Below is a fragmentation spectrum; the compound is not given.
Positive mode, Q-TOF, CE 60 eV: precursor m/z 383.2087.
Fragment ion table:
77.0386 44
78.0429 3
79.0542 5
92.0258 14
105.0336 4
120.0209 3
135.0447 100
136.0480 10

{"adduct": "[M+H]+", "neutral_mass": "382.2005", "precursor_ion": "C21H27N4O3+", "fragments": "135.0447 C8H7O2+; 79.0542 C6H7+; 77.0386 C6H5+", "diagnostic_ions": "135.0447 = methylenedioxybenzyl or methoxybenzoyl; 105.0336 = benzoyl; 77.0386 = phenyl", "formula": "C21H26N4O3", "rdbe": "11", "groups": "amide; methoxy; benzene ring; pyrimidine", "smiles": "COc1ccccc1C(=O)N1CCCC(N(Cc2cncnc2)C(C)=O)CC1"}
